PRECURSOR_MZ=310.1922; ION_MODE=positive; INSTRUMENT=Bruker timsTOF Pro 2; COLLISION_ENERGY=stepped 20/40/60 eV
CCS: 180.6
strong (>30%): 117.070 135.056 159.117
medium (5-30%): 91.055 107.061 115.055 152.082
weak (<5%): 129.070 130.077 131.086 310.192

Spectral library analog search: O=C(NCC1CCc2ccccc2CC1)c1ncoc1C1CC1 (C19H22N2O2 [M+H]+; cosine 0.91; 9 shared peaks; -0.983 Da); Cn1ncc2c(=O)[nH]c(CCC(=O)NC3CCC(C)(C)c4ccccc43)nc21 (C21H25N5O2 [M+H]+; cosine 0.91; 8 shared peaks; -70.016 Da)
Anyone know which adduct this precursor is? [M+H]+
Which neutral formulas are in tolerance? C11H25ClFN7 (+1.7 ppm), C19H23N3O (+2.6 ppm), C11H27N5O3S (+4.7 ppm), C16H27N3OS (-8.3 ppm); 15 CHNOPSFCl formulas within 10 ppm
Which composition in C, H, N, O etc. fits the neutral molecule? C19H23N3O
Identify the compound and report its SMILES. c12ccccc1C(NC(=O)CCc1cnccn1)C(C)CCC2
